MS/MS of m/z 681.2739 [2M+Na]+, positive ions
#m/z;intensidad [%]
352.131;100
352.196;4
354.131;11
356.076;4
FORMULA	C14H23N3O4S
INSTRUMENT	Bruker timsTOF Pro 2
COLLISION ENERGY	40 eV
CCS	247.3
